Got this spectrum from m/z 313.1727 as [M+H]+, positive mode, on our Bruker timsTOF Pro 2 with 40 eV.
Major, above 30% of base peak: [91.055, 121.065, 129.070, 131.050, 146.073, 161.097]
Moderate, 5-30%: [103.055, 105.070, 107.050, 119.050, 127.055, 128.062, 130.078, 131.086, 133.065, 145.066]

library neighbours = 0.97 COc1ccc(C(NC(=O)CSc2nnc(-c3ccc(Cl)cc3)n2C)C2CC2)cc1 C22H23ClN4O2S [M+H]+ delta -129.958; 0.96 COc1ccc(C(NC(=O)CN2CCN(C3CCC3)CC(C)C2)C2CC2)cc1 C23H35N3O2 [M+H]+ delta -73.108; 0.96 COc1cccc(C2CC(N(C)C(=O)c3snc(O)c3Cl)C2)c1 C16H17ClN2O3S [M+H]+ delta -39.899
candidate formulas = C9H22F2N8S (-0.6 ppm), C16H22F2N2O2 (+1.6 ppm), C15H27ClF2O2 (-4.3 ppm), C12H29N2O3PS (+5.7 ppm), C11H25FN4O3S (+7.3 ppm); 26 CHNOPSFCl formulas within 10 ppm
formula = C16H22F2N2O2
fragments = 161.097 C11H13O+; 146.073 C10H10O+; 129.070 C10H9+; 128.062 C10H8+; 121.065 C8H9O+; 119.050 C8H7O+; 105.070 C8H9+; 91.055 C7H7+
groups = amide; methoxy; tertiary amine; benzene ring
smiles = COc1cccc(C2CC(N(C)CC(=O)NCC(F)F)C2)c1
